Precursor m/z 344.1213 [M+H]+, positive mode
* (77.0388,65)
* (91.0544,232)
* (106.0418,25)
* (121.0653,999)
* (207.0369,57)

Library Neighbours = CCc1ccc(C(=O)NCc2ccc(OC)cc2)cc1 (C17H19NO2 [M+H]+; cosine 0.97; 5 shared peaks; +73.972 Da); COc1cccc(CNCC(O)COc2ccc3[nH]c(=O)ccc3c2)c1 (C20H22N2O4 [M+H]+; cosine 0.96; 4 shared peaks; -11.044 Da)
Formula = C18H15F2N3O2
Smiles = COc1cccc(CNC(=O)c2ccn(-c3c(F)cccc3F)n2)c1
Instrument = Bruker timsTOF Pro 2
Collision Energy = 40 eV
Ccs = 182.7
